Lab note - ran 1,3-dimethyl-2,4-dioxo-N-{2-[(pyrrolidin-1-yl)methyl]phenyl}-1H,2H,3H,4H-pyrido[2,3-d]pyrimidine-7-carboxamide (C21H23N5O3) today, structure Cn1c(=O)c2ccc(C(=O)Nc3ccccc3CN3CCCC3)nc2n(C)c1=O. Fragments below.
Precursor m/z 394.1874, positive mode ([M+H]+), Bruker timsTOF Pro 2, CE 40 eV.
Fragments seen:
72.0809 / 3 <C4H10N+>
106.0655 / 3 <C7H8N+>
132.0451 / 12 <C8H6NO+>
147.0562 / 3 <C8H7N2O+>
176.0826 / 3 <C9H10N3O+>
190.0620 / 16 <C9H8N3O2+>
204.0776 / 10
209.0718 / 2
218.0567 / 2 <C10H8N3O3+>
238.0980 / 3
266.0928 / 12
295.1188 / 7 <C16H15N4O2+>
323.1145 / 100 <C17H15N4O3+>
